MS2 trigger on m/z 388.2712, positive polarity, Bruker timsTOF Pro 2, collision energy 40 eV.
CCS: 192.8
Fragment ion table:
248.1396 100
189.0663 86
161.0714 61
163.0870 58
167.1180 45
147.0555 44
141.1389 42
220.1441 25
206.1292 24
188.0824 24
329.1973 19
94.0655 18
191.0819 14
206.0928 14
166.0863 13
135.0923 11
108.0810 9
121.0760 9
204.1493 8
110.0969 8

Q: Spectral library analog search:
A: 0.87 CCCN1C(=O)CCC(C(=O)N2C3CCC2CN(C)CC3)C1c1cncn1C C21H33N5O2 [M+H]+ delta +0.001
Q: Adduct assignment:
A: [M+H]+
Q: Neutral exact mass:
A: 387.2634
Q: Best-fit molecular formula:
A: C21H33N5O2
Q: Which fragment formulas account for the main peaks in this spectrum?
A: 248.1396 C13H18N3O2+, 189.0663 C10H9N2O2+, 167.1180 C9H15N2O+, 163.0870 C9H11N2O+, 161.0714 C9H9N2O+
Q: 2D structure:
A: CCCN1C(=O)CCC(C(=O)N2CC3CCN(C)CC3C2)C1c1cncn1C
